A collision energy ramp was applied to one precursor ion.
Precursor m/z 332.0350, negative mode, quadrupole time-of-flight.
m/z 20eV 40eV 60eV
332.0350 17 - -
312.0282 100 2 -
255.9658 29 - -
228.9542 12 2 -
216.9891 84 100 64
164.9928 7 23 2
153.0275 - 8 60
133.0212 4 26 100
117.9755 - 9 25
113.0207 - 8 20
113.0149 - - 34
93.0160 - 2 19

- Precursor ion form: [M-H]-
- Peak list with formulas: 312.0282 C12H11FN3O2S2-, 255.9658 C8H3FN3O2S2-, 113.0207 C6H3F2-
- So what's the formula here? C12H13F2N3O2S2
- Which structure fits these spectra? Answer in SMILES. CC(C)(C)c1nnc(NS(=O)(=O)c2c(F)cccc2F)s1
